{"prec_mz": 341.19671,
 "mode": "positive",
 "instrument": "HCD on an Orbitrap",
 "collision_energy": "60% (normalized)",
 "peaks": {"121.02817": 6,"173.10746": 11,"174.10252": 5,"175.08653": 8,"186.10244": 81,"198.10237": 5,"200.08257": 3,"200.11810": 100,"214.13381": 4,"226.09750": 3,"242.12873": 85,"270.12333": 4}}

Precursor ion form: [M+H]+. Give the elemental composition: C19H24N4O2. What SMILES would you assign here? c1(N2CCOC(C(=O)N3CCCC3)C2)ccc2c(C)cc(C)nc2n1.
